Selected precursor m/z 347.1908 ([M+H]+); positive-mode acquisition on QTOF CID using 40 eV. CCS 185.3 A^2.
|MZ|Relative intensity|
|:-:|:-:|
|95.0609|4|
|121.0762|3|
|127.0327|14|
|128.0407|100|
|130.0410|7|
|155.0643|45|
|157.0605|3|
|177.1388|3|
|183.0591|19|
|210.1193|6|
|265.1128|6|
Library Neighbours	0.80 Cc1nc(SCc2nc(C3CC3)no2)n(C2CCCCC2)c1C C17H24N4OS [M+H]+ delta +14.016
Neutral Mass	346.1827
Candidate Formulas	C13H29F2N2O4P (+0.6 ppm), C10H28ClFN8S (+1.5 ppm), C18H32ClO2P (+2.0 ppm), C18H26N4OS (+2.3 ppm), C9H25F2N8O2P (+8.4 ppm); 38 CHNOPSFCl formulas within 10 ppm
Formula	C18H26N4OS
Precursor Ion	C18H27N4OS+
Smiles	c1(SC(C)c2nc(C3CC3)no2)nc(C)c(C)n1C1CCCCC1
Name	5-{1-[(1-cyclohexyl-4,5-dimethyl-1H-imidazol-2-yl)sulfanyl]ethyl}-3-cyclopropyl-1,2,4-oxadiazole
